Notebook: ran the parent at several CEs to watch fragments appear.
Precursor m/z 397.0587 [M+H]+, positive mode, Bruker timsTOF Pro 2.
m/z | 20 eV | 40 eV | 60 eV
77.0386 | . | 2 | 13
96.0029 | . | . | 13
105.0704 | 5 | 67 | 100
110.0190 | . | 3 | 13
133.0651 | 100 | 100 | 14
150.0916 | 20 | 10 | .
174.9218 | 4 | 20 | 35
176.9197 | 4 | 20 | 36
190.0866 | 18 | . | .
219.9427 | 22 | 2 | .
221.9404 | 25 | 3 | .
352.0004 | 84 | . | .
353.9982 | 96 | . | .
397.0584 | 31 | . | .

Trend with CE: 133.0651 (C9H9O+) dominant early, 105.0704 (C8H9+) dominant late.
FRAGMENTS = 352.0004 C15H15BrNO2S+; 219.9427 C6H7BrNOS+; 190.0866 C11H12NO2+; 174.9218 C5H4BrS+; 150.0916 C9H12NO+; 133.0651 C9H9O+; 105.0704 C8H9+; 77.0386 C6H5+
FORMULA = C17H21BrN2O2S
SMILES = Cc1ccc(OCCNC(=O)C(c2cc(Br)cs2)N(C)C)cc1
